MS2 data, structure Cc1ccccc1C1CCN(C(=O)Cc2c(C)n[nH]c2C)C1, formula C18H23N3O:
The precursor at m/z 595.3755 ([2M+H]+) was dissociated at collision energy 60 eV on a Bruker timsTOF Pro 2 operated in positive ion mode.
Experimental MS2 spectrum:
298.1884 : 100; 109.0764 : 92; 162.1283 : 82; 137.0724 : 18; 145.1034 : 10; 117.0687 : 4; 105.0699 : 2
CCS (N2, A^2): 264.6
